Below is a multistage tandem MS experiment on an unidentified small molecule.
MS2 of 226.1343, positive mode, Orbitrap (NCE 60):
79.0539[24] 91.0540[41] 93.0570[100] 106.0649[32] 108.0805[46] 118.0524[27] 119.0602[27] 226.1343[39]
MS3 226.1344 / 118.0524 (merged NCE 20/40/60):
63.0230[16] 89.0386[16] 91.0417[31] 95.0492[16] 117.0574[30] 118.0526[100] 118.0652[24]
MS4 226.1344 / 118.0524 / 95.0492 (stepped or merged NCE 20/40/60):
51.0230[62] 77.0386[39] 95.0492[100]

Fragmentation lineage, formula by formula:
C14H16N3+, minus C7H10N gives C7H6N2+
1. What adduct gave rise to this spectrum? [M+H]+
2. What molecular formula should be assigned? C14H15N3
3. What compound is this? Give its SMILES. Cc1cc(C2CC2)nc(Nc2ccccc2)n1
4. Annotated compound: Cyprodinil
